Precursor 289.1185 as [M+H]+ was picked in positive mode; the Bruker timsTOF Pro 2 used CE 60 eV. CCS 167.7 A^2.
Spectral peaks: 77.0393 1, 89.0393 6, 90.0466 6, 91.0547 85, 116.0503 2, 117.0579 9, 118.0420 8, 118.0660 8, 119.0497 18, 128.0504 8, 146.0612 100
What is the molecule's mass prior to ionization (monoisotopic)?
288.1110
Annotated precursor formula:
C15H17N2O4+
Fragment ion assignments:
146.0612 C9H8NO+, 128.0504 C9H6N+, 119.0497 C8H7O+, 118.0660 C8H8N+, 118.0420 C8H6O+, 117.0579 C8H7N+, 91.0547 C7H7+, 89.0393 C7H5+
Label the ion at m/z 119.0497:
C8H7O+
Loss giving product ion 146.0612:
C6H9NO3
Any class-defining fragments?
91.0547 = benzyl/tropylium
MolecularFormula:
C15H16N2O4
Degrees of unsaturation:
9
Substructure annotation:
carboxylic acid; amide; lactam; benzene ring
Best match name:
(1s,3s)-3-[2-(1-oxo-2,3-dihydro-1H-isoindol-2-yl)acetamido]cyclobutane-1-carboxylic acid
2D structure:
C1C(NC(=O)CN2Cc3ccccc3C2=O)CC1C(=O)O
